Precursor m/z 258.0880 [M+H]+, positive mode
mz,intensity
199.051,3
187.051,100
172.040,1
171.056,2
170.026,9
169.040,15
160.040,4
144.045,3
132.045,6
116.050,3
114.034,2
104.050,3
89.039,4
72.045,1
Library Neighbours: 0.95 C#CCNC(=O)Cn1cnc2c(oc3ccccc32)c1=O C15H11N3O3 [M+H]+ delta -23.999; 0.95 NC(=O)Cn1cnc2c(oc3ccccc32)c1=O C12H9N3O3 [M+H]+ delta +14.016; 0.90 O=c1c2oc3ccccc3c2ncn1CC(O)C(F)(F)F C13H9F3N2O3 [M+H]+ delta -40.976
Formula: C13H11N3O3
Fragments: 187.051 C10H7N2O2+, 169.040 C10H5N2O+
Smiles: c12ccccc1oc1c(=O)n(CC(=O)NC)cnc12
Instrument: Bruker timsTOF Pro 2
Collision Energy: 40 eV
Ccs: 157.8
